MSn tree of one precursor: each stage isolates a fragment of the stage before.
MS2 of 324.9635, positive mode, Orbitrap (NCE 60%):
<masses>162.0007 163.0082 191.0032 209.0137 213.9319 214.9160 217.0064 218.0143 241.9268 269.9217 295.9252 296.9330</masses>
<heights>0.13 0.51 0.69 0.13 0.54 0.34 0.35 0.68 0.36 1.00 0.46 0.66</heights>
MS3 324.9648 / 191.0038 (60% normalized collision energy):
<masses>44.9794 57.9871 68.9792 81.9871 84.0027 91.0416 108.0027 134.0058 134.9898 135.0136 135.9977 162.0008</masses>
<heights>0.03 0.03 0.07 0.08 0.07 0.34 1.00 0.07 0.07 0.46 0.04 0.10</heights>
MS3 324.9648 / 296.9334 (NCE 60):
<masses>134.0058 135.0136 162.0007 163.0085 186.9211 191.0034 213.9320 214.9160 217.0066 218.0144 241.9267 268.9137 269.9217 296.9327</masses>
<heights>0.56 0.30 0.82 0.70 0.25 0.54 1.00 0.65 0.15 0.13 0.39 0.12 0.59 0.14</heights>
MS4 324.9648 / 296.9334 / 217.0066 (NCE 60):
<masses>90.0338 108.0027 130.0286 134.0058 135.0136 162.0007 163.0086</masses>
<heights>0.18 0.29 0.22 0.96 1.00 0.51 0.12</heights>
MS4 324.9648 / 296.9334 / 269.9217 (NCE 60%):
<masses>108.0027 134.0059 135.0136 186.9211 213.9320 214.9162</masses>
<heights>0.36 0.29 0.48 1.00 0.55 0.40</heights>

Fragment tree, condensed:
C12H10BrN2O2S+, minus C2H4 gives C10H6BrN2O2S+, minus BrH gives C10H5N2O2S+
C12H10BrN2O2S+, minus C2H4 gives C10H6BrN2O2S+, minus CHN gives C9H5BrNO2S+
{"adduct": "[M+H]+", "formula": "C12H9BrN2O2S", "smiles": "CCOc1c(Br)ccc2c1sc1nc[nH]c(=O)c12"}
